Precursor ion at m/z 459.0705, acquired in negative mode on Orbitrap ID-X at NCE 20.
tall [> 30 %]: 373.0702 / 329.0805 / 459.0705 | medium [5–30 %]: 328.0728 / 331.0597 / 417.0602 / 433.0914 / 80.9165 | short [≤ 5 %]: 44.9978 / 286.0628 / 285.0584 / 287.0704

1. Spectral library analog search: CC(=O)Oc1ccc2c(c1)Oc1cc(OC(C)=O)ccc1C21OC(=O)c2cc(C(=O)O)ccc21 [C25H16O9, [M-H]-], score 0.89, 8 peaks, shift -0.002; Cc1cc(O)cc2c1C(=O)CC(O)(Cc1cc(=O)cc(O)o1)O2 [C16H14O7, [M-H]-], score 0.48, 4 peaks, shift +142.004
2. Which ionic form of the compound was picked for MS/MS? [M-H]-
3. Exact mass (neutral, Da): 460.0794
4. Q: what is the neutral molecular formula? C25H16O9
5. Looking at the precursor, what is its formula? C25H15O9-
6. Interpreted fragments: 417.0602 C23H13O8-, 373.0702 C22H13O6-, 331.0597 C20H11O5-, 329.0805 C21H13O4-, 328.0728 C21H12O4-
7. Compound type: 1-benzopyrans
8. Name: 6-Carboxyfluorescein diacetate
9. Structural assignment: CC(=O)Oc1ccc2c(c1)Oc1cc(OC(C)=O)ccc1C21OC(=O)c2ccc(C(=O)O)cc21
